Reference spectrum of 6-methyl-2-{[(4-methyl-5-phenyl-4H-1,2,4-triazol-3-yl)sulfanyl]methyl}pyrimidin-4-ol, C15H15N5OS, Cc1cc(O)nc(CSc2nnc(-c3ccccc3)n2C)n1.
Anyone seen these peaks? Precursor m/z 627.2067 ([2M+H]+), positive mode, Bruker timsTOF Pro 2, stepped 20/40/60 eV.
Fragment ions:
- 155.028;126
- 160.087;324
- 172.088;46
- 314.107;999
Ion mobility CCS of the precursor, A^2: 233.2
